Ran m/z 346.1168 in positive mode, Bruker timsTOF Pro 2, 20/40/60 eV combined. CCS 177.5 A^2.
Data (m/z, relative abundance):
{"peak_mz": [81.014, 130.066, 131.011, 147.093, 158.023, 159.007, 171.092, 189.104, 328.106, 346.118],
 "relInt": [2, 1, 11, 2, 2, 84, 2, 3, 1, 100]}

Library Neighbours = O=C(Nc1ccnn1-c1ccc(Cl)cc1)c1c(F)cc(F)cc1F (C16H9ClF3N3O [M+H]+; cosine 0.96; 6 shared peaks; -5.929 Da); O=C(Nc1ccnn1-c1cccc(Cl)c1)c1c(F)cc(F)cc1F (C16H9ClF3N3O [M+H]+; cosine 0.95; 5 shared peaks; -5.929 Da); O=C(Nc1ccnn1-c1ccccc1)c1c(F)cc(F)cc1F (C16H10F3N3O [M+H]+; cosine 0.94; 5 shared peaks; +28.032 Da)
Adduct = [M+H]+
Neutral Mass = 345.1089
Candidate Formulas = C18H14F3N3O (+1.8 ppm), C11H17FN7O3P (-5.6 ppm), C12H17ClFN7O2 (-6.1 ppm), C11H24ClN3O5S (-8.7 ppm); 73 CHNOPSFCl formulas within 10 ppm
Formula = C18H14F3N3O
Fragments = 159.007 C7H2F3O+; 131.011 C6H2F3+
Smiles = c1cc(-n2nc(C)cc2NC(=O)c2c(F)cc(F)cc2F)ccc1C
